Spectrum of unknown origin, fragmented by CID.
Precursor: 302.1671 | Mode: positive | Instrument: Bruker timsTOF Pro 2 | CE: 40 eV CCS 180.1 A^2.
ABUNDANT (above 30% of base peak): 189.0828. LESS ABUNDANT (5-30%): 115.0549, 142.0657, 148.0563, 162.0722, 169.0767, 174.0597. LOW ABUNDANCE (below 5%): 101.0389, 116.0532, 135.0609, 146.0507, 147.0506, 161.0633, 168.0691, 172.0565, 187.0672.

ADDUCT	[M+H]+
FORMULA	C17H20FN3O
SMILES	CC(NC(=O)C1(C)CCC1)c1ccc(-n2cccn2)c(F)c1
